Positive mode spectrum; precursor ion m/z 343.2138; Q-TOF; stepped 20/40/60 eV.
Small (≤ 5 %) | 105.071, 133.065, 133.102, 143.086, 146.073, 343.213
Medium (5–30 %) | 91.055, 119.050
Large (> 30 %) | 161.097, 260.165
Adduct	[M+H]+
Fragments	260.165 C16H22NO2+, 161.097 C11H13O+, 119.050 C8H7O+
Formula	C19H26N4O2
Groups	methoxy, tertiary amine, benzene ring, pyrrolidine
Smiles	COC1CC(c2nncn2C)N(Cc2cccc3c2OC(C)(C)C3)C1
